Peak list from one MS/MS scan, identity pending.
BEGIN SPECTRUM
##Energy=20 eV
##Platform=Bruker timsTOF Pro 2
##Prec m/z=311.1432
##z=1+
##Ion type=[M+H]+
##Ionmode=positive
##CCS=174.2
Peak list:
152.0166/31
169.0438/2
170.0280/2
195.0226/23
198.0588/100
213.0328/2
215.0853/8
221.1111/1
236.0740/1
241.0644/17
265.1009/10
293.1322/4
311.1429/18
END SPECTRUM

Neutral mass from [M+H]+: 311.1432 - 1.0073 = 310.1359 Da.
Note: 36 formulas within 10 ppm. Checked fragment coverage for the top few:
C13H16F2N6O +1.8 ppm, 81%
C15H22N2O3S +2.6 ppm, 98%
C10H23ClN6OS +5.4 ppm, 62%
C16H15FN6 +5.5 ppm, 71%
Alternative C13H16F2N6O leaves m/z 221.1111 unexplained; C15H22N2O3S annotates it as C12H17N2S+.
With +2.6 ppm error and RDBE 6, C15H22N2O3S fits the fragments better than the alternatives.
Fragment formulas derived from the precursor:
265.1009 C13H17N2O2S+, loss of ethanol (C2H6O)
241.0644 C10H13N2O3S+, loss of C5H10
198.0588 C9H12NO2S+, loss of C6H11NO
195.0226 C8H7N2O2S+, loss of C7H16O
152.0166 C7H6NOS+, loss of C8H17NO2
It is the C15H22N2O3S compound drawn as CCOC(=O)c1nc(CCNC(=O)C(C)C2CC2)sc1C.
Any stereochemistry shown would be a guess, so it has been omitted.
